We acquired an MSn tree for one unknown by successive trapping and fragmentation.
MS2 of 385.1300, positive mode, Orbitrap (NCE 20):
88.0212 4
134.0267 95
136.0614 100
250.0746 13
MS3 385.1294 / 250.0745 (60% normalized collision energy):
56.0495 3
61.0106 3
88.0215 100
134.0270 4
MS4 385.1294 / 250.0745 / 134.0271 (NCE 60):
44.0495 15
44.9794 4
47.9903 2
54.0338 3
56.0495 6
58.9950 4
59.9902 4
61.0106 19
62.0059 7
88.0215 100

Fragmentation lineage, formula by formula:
C14H21N6O5S+, minus C5H5N5 gives C9H16NO5S+, minus C5H8O3 gives C4H8NO2S+
{"adduct": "[M+H]+", "formula": "C14H20N6O5S", "class": "5-deoxyribonucleosides / 5-deoxy-5-thionucleosides", "np_class": "Carbohydrates / Nucleosides", "name": "S-adenosylhomocysteine", "smiles": "Nc1ncnc2c1ncn2C1OC(CSCCC(N)C(=O)O)C(O)C1O", "reported_from": "Homo sapiens, Arabidopsis thaliana"}
